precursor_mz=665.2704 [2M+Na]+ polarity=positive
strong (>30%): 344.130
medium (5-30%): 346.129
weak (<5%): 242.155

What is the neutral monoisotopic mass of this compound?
321.1399
Provide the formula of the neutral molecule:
C17H23NO3S
Formula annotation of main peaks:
344.130 C17H23NNaO3S+
Instrument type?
Bruker timsTOF Pro 2
Which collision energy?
40 eV
CCS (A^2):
249.4
